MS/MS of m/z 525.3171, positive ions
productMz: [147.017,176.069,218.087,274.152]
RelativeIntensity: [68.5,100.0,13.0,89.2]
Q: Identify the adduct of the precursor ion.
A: [2M+Na]+
Q: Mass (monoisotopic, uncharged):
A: 251.1634
Q: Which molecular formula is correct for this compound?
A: C13H21N3O2
Q: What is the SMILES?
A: CC(C)(C)c1noc(CCC(=O)N2CCCC2)n1
Q: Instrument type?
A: Bruker timsTOF Pro 2
Q: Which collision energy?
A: 60 eV
Q: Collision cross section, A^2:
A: 228.8
